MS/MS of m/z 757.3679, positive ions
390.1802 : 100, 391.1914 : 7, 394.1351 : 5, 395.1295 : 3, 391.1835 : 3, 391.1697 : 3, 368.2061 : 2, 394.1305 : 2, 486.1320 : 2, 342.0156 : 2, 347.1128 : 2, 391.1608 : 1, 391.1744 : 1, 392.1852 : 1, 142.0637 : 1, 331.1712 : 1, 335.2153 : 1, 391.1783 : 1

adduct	[2M+Na]+
formula	C21H25N3O3
precursor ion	C42H50N6NaO6+
groups	urea, benzene ring, pyridine
smiles	O=C(NCC1COc2ccccc2O1)N1CCCCCC1c1ccncc1
instrument	Bruker timsTOF Pro 2
collision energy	40 eV
ccs	261.1
